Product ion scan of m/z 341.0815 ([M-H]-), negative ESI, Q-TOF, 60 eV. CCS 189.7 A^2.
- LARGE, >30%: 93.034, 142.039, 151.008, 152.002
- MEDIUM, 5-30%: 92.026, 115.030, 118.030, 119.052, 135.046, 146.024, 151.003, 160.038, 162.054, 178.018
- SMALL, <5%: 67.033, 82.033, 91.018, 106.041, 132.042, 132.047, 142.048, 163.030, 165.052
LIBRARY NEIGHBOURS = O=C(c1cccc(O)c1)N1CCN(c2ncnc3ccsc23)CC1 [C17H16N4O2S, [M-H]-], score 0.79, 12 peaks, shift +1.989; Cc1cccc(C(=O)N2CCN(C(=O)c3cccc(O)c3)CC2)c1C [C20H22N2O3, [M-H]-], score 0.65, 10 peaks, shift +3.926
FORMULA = C17H15ClN4O2
GROUPS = amide, phenol, nitrile, benzene ring, pyridine, piperazine, aryl chloride
SMILES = N#Cc1nc(N2CCN(C(=O)c3cccc(O)c3)CC2)ccc1Cl
NAME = 3-chloro-6-[4-(3-hydroxybenzoyl)piperazin-1-yl]pyridine-2-carbonitrile
